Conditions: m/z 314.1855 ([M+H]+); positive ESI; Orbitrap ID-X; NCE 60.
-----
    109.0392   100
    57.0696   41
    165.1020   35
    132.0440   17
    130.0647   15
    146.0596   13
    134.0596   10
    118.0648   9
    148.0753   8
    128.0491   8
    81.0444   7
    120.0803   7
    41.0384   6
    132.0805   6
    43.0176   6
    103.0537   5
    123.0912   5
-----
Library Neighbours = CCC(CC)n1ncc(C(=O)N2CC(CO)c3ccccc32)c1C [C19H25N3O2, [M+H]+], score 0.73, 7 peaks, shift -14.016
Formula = C18H23N3O2
Fragments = 165.1020 C9H13N2O+; 109.0392 C5H5N2O+; 57.0696 C4H9+
Diagnostic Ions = 57.0696 = butyl cation
Smiles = N1(C(=O)c2cc(C(C)(C)C)nn2C)CC(CO)c2ccccc21
